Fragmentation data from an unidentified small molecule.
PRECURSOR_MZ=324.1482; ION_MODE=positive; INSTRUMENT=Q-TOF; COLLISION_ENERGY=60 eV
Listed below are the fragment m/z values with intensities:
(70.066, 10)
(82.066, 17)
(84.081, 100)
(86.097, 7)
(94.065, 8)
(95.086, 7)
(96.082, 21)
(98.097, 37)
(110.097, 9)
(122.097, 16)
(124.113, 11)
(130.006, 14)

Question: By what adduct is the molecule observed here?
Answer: [M+H]+
Question: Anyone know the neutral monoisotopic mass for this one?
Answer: 323.1401
Question: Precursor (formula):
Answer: C16H23ClN3O2+
Question: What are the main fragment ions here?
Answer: 130.006 C5H5ClNO+; 124.113 C8H14N+; 122.097 C8H12N+; 98.097 C6H12N+; 96.082 C6H10N+; 84.081 C5H10N+; 82.066 C5H8N+; 70.066 C4H8N+
Question: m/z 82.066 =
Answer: C5H8N+
Question: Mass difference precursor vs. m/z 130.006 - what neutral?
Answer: C11H18N2O
Question: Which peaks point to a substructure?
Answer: 84.081 = tetrahydropyridinium (piperidine type)
Question: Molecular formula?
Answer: C16H22ClN3O2
Question: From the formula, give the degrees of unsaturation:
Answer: 7
Question: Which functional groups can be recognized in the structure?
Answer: lactam; tertiary amine; pyridine; piperidine; aryl chloride
Question: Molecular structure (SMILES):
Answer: O=C1NCCCCC1N1CCC(Oc2cncc(Cl)c2)CC1
